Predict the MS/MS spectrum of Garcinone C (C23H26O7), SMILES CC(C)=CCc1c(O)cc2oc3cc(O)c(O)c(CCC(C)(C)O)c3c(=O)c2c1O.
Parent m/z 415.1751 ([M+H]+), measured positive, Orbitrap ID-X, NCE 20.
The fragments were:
> 341.1017 100 <C19H17O6+>
> 397.1645 28 <C23H25O6+>
